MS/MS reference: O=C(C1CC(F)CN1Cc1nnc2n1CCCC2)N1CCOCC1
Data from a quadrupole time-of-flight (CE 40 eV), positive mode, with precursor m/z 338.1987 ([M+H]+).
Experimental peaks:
high, > 30 %: m/z 100.076 [C5H10NO+] 136.088 203.130
mid, 5–30 %: m/z 102.072 [C5H9FN+] 215.120 [C10H16FN2O2+] 223.136 [C11H16FN4+]
